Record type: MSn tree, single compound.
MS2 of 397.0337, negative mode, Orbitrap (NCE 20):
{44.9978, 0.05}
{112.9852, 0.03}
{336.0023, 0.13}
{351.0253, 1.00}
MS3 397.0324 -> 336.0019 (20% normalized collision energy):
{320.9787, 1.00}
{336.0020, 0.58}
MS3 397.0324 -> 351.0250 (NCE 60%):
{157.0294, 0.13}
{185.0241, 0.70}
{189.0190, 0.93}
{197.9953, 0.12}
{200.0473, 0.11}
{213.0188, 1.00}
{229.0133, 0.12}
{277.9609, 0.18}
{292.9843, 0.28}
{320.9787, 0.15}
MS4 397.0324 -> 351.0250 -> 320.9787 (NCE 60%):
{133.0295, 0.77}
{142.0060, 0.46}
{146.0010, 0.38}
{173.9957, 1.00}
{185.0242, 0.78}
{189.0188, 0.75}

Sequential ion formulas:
C17H14ClO9- -(C2H5O2)-> C15H9ClO7-
C17H14ClO9- -(CH2O2)-> C16H12ClO7- -(C2H6)-> C14H6ClO7-
ADDUCT	[M+HCOO]-
FORMULA	C16H13ClO7
NP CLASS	Shikimates and Phenylpropanoids / Coumarins
SMILES	COC1=C(Cl)C(C)(O)c2c(oc(=O)c3c(O)cc(OC)cc23)C1=O
NAME	(1R)-2-chloro-1,7-dihydroxy-3,9-dimethoxy-1-methylbenzo[c]chromene-4,6-dione
REPORTED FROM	Rhizopycnis vagum
